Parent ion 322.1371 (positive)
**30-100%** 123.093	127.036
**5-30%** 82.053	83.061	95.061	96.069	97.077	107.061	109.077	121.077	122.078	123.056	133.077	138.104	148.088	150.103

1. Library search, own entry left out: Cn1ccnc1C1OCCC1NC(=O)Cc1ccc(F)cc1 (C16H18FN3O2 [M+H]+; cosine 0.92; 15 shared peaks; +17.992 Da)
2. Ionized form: [M+H]+
3. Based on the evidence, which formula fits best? C16H17F2N3O2
4. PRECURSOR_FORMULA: C16H18F2N3O2+
5. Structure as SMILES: Cn1ccnc1C1OCCC1NC(=O)Cc1ccc(F)c(F)c1
6. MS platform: Bruker timsTOF Pro 2
7. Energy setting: 60 eV
8. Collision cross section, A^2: 172.4
